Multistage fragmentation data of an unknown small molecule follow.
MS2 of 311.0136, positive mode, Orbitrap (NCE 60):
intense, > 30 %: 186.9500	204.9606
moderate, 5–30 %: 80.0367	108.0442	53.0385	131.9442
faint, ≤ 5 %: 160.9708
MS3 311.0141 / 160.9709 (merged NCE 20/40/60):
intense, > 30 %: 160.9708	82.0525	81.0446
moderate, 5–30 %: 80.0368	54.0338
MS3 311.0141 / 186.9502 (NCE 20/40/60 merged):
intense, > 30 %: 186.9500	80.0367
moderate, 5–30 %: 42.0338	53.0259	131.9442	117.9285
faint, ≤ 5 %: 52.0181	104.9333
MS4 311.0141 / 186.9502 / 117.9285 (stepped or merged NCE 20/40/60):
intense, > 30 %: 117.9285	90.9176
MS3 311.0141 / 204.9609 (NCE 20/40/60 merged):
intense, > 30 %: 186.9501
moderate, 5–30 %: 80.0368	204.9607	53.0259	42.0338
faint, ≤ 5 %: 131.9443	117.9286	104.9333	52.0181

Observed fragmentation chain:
C11H12BrN4O2+, minus C7H6N2O2 gives C4H6BrN2+
C11H12BrN4O2+, minus C6H8N2O gives C5H4BrN2O+
- Adduct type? [M+H]+
- Give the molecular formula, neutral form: C11H11BrN4O2
- Structure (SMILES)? Cc1ccc(C=NNC(=O)c2c(Br)cnn2C)o1
- Proposed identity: 4-bromo-1-methyl-N'-[(5-methyl-2-furyl)methylene]-1H-pyrazole-5-carbohydrazide
